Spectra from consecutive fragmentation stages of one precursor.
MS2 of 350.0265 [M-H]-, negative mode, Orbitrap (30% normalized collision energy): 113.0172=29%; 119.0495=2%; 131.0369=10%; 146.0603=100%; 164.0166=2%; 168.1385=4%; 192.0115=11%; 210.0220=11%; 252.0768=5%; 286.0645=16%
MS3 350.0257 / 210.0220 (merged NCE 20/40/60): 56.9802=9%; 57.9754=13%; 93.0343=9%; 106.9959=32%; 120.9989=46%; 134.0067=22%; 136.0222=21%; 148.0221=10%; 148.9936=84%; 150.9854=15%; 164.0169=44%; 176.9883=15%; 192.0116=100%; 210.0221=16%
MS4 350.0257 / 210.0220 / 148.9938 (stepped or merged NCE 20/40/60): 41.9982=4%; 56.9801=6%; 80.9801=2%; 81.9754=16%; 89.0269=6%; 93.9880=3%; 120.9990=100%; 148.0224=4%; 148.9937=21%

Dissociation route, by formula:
C14H12N3O4S2-, minus C5H4N2OS gives C9H8NO3S-, minus C2H5O2 gives C7H3NOS-
formula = C14H13N3O4S2
class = Benzothiazines
smiles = Cc1cnc(NC(=O)C2=C(O)c3ccccc3S(=O)(=O)N2C)s1
name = meloxicam
